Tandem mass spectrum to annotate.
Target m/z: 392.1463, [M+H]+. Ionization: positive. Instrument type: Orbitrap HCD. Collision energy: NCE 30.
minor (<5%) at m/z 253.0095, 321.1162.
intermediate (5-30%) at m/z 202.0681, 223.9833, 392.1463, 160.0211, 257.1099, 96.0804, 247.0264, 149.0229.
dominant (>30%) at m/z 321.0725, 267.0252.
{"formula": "C19H25N3O2S2", "smiles": "O=S(=O)(c1cnc(-c2ccccc2)s1)N1CCCC(N2CCCC2)CC1"}
